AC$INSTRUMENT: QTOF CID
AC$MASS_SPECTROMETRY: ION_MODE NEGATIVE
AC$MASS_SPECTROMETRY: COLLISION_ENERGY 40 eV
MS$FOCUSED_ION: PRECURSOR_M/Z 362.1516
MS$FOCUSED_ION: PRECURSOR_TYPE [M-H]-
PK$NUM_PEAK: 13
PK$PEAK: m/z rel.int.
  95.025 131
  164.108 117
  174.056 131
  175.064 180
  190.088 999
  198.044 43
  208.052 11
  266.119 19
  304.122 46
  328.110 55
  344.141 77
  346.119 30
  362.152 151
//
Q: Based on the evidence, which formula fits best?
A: C21H21N3O3
Q: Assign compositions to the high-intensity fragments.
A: 190.088 C11H12NO2-; 175.064 C10H9NO2-; 174.056 C10H8NO2-; 164.108 C10H14NO-; 95.025 C4H3N2O-
Q: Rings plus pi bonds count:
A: 13
Q: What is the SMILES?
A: CC(C)(C)c1ccc(O)c(NC(=O)c2cccc(Oc3cnccn3)c2)c1
